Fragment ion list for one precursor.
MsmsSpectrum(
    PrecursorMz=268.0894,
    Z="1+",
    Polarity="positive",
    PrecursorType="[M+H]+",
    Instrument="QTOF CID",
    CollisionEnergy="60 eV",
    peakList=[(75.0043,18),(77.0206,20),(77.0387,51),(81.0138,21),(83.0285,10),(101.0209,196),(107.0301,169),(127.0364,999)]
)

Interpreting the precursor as [M+H]+ gives M = 268.0894 - 1.0073, i.e. 267.0821 Da.
formula_candidates=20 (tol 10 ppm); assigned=C12H11F2N3O2; error=+0.7 ppm; rdbe=8
Fragment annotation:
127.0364 C7H5F2+, loss of C5H7N3O2
77.0387 C6H5+, loss of C6H7F2N3O2; phenyl
Interpreted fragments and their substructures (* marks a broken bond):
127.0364 *Cc1c(F)cccc1F
Correct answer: CC(NC(=O)Cc1c(F)cccc1F)c1ncon1 with formula C12H11F2N3O2
